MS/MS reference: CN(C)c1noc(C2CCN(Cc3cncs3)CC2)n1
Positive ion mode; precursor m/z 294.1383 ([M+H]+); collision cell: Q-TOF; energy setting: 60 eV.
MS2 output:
70.996|8% 98.007|100%
